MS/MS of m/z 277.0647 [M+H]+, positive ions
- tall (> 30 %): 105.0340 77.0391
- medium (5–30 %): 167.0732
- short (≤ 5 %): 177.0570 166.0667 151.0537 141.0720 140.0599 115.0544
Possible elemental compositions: C11H6F2N6O (+1.1 ppm), C13H12N2O3S (+2.0 ppm), C9H16F3O2PS (+4.9 ppm), C7H13N6O2PS (+5.8 ppm); 48 CHNOPSFCl formulas within 10 ppm. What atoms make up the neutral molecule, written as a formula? C13H12N2O3S. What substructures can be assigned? amide, sulfonamide, benzene ring. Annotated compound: N-(3-sulfamoylphenyl)benzamide. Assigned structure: c1ccccc1C(=O)Nc1cccc(S(N)(=O)=O)c1. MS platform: Bruker timsTOF Pro 2. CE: 60 eV. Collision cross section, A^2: 166.3.
